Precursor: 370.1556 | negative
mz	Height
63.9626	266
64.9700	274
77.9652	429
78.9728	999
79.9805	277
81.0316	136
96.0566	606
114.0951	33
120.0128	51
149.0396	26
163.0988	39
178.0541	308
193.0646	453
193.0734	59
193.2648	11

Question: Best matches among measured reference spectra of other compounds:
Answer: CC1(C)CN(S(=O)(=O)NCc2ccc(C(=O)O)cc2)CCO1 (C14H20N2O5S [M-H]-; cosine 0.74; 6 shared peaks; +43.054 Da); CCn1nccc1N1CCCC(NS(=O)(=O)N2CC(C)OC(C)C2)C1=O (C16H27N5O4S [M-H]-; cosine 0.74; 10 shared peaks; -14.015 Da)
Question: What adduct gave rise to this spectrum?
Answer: [M-H]-
Question: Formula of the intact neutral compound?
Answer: C15H25N5O4S
Question: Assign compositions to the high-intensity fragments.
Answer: 193.0646 C6H13N2O3S-; 178.0541 C6H12NO3S-; 96.0566 C4H6N3-; 78.9728 HNO2S-; 77.9652 NO2S-
Question: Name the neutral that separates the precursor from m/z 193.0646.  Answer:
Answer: C9H11N3O
Question: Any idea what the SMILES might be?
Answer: CC1CN(S(=O)(=O)NC2CCCN(c3ccnn3C)C2=O)CC(C)O1
Question: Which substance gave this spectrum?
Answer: 2,6-dimethyl-N-[1-(1-methyl-1H-pyrazol-5-yl)-2-oxopiperidin-3-yl]morpholine-4-sulfonamide
Question: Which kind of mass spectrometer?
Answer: Bruker timsTOF Pro 2
Question: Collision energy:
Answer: 60 eV
Question: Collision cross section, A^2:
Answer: 186.9
